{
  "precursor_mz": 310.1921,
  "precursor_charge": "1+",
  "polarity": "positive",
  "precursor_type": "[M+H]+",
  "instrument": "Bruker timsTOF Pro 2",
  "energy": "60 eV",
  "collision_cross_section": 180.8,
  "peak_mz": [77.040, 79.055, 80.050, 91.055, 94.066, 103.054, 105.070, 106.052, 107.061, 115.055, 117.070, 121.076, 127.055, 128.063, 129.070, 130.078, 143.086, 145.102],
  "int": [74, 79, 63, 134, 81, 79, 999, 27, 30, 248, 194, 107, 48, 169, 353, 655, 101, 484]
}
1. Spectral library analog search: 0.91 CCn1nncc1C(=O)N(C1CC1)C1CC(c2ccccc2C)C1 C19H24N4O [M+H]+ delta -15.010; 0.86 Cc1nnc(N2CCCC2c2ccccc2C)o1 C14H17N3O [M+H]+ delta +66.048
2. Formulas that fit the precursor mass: C19H23N3O (+2.3 ppm), C9H21F2N9O (+3.6 ppm), C12H20FN9 (+7.3 ppm), C13H28ClN3O3 (+9.4 ppm); 16 CHNOPSFCl formulas within 10 ppm
3. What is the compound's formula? C19H23N3O
4. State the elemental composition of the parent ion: C19H24N3O+
5. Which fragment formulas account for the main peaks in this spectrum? 145.102 C11H13+; 130.078 C10H10+; 105.070 C8H9+
6. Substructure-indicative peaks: 91.055 = benzyl/tropylium
7. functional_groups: amide; benzene ring; pyrazole
8. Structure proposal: Cc1ccc2c(c1)C(NC(=O)C1CC1c1cnn(C)c1)CCC2
